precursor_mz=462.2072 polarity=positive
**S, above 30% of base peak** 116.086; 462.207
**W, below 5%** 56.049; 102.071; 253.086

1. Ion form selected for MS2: [M+H]+
2. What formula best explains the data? C28H28FNO4
3. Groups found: phenol, tertiary amine, benzene ring
4. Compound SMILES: CC1=C(c2cccc(O)c2)C(c2ccc(OCCN3CC(CF)C3)cc2)Oc2ccc(O)cc21
5. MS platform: Orbitrap ID-X
6. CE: NCE 20
